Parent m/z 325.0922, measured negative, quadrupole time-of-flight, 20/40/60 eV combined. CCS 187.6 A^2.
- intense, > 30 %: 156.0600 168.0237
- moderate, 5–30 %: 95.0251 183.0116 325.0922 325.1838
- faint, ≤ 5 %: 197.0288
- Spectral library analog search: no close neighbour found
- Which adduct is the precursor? [M-H]-
- Candidate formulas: C15H17F2N2O2P (-0.3 ppm), C12H18N6OS2 (+3.5 ppm), C16H22O3S2 (-4.8 ppm), C9H16F2N6O3S (+6.8 ppm), C20H11FN4 (+8.3 ppm); 70 CHNOPSFCl formulas within 10 ppm
- What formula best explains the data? C12H18N6OS2
- Which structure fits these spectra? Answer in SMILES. n1c(CNC(=O)Nc2nnc(C(C)(C)C)s2)csc1NC
